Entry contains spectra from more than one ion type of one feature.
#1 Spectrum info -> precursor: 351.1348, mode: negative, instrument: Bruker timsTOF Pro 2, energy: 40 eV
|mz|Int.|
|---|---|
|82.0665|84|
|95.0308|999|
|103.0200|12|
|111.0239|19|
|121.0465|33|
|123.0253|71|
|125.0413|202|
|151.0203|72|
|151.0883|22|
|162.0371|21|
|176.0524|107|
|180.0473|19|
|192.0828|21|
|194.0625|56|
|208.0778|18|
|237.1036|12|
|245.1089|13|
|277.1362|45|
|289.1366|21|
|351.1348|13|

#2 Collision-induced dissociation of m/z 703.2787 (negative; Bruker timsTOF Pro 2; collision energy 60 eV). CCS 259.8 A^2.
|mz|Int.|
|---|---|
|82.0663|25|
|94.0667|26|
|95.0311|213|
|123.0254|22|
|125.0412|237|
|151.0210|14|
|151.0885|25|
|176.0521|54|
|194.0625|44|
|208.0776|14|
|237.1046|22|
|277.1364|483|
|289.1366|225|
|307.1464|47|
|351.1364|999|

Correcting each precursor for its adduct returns 352.1421 from 351.1348 as [M-H]-, 352.1430 from 703.2787 as [2M-H]-.
1. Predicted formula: C17H21FN2O5
2. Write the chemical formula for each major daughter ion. from the [2M-H]- precursor, 351.1364 C17H20FN2O5-, 307.1464 C16H20FN2O3-, 194.0625 C10H9FNO2-, 176.0521 C10H7FNO-, 125.0412 C7H6FO-
3. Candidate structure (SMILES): COc1ccc(F)cc1C(=O)N1CCN(C2(C(=O)O)CCOC2)CC1
